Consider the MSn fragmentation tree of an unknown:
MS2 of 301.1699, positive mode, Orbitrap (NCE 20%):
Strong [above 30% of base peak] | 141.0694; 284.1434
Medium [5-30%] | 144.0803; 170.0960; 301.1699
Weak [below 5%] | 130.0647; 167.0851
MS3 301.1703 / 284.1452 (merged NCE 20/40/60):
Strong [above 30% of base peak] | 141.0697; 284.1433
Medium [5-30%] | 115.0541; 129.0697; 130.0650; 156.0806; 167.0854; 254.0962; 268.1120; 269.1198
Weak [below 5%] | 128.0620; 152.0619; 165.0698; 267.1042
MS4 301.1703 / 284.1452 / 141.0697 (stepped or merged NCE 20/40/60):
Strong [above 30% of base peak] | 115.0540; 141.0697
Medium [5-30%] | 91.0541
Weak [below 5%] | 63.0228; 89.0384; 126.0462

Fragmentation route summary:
C21H21N2+, minus H3N gives C21H18N+, minus C10H9N gives C11H9+
1. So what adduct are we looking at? [M+H]+
2. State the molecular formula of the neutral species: C21H20N2
3. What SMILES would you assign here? c1ccc2c(CNCCc3c[nH]c4ccccc34)cccc2c1
4. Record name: 2-(1H-indol-3-yl)-N-(naphthalen-1-ylmethyl)ethanamine
